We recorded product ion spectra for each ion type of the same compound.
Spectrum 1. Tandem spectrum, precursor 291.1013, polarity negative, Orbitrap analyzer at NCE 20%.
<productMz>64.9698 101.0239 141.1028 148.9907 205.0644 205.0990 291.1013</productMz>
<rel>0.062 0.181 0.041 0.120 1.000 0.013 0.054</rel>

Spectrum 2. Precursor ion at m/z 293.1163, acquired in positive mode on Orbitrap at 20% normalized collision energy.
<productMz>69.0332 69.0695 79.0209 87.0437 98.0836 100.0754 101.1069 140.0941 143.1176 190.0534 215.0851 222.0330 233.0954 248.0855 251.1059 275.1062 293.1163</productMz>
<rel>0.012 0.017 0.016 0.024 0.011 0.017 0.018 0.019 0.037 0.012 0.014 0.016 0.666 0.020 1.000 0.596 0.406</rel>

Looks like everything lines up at 292.1086 from 291.1013 as [M-H]-, 292.1090 from 293.1163 as [M+H]+ neutral.
- Deduce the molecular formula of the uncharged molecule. C11H20N2O5S
- Major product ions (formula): from the [M+H]+ precursor, 275.1062 C11H19N2O4S+, 251.1059 C9H19N2O4S+, 233.0954 C9H17N2O3S+, 143.1176 C7H15N2O+
- Give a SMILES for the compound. CC(=O)N1CCCN(S(=O)(=O)CCCC(=O)O)CC1
